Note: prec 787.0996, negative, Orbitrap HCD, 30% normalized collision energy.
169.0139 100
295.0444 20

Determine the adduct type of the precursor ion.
[M-H]-
Formula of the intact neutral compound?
C34H28O22
Any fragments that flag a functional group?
169.0139 = gallate
State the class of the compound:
Tannins
Predicted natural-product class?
Shikimates and Phenylpropanoids; Phenolic acids (C6-C1); Gallotannins
Give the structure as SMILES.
O=C(OCC1OC(OC(=O)c2cc(O)c(O)c(O)c2)C(OC(=O)c2cc(O)c(O)c(O)c2)C(O)C1OC(=O)c1cc(O)c(O)c(O)c1)c1cc(O)c(O)c(O)c1
Assigned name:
1,2,4,6-tetragalloylglucose
Reported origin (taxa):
Punica granatum, Phyllanthus niruri, Phyllanthus emblica
